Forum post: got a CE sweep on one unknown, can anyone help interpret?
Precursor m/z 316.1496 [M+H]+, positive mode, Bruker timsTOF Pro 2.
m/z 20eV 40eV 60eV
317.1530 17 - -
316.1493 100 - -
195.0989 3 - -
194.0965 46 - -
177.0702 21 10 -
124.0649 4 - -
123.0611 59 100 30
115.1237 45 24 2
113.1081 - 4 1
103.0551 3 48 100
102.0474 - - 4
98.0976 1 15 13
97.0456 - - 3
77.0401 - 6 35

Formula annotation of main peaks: 123.0611 C8H8F+; 115.1237 C6H15N2+; 98.0976 C6H12N+
Formula: C14H22FN3O2S
Proposed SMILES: CC(c1ccccc1F)N1CCCC(CNS(N)(=O)=O)C1
